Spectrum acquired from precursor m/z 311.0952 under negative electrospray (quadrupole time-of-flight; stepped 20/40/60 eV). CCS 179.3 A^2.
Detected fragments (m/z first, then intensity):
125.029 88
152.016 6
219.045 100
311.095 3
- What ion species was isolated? [M-H]-
- Molecule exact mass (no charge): 312.1023
- What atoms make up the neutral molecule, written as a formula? C16H13FN4O2
- Which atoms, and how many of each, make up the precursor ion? C16H12FN4O2-
- Which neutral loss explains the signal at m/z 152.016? C9H9N3
- Suggested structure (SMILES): O=C(Nc1ccc(OCc2ccccn2)c(F)c1)c1cnc[nH]1
